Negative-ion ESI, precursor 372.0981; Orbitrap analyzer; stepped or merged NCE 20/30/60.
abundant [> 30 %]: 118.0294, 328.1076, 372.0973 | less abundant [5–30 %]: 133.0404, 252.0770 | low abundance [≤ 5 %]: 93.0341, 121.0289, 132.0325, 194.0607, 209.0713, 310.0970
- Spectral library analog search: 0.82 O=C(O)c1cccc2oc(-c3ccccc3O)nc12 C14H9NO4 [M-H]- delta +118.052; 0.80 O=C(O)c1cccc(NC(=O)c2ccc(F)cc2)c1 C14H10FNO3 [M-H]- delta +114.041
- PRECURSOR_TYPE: [M-H]-
- Composition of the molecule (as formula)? C21H15N3O4
- Which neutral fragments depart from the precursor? CO2 (carbon dioxide) to 328.1076
- What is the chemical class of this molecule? Organoheterocyclic compounds > Azoles > Triazoles
- Functional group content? carboxylic acid; phenol; benzene ring
- Enter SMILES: O=C(O)c1ccc(-n2nc(-c3ccccc3O)nc2-c2ccccc2O)cc1
- Which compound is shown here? Deferasirox
